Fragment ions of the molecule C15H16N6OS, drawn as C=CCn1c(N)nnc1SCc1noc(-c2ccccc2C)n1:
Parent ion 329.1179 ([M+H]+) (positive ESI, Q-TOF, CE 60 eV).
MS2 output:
strong (>30%): 91.0554 [C7H7+] 118.0662 119.0509 141.0240 [C4H5N4S+]
medium (5-30%): 99.0019 [C3H3N2S+] 115.0553 116.0160 116.0549 117.0587 123.0673 [C5H7N4+]
weak (<5%): 84.9862 [C2HN2S+] 155.0391 [C5H7N4S+]
